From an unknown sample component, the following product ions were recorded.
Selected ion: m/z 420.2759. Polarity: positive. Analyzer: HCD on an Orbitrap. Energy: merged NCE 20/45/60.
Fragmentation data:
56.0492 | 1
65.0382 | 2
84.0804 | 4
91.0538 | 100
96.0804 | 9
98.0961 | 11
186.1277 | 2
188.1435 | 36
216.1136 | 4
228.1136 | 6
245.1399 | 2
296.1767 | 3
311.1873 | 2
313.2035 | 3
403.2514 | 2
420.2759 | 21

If [M+H]+ is correct, the neutral compound is 420.2759 - 1.0073 = 419.2686 Da.
Candidates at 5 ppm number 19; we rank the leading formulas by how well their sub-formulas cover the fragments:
C25H33N5O +0.3 ppm, 100%
C22H34FN5O2 -2.5 ppm, 97%
C23H38N3O2P -3.7 ppm, 97%
C20H33F4N5 +3.4 ppm, 94%
Fragment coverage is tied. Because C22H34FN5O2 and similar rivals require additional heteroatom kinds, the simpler C25H33N5O is chosen (+0.3 ppm; RDBE 12).
How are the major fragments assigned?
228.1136 C13H14N3O+, loss of C12H20N2
216.1136 C12H14N3O+, loss of C13H20N2
188.1435 C13H18N+, loss of C12H16N4O
98.0961 C6H12N+, loss of C19H22N4O
96.0804 C6H10N+, loss of C19H24N4O
91.0538 C7H7+, loss of C18H27N5O; benzyl/tropylium
84.0804 C5H10N+, loss of C20H24N4O; tetrahydropyridinium (piperidine type)
What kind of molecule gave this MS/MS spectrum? Organoheterocyclic compounds > Piperidines > Benzylpiperidines
In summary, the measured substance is CC1CN(CC2CCN(Cc3ccccc3)CC2)C(=O)N(c2cccc(C(=N)N)c2)C1, of composition C25H33N5O.
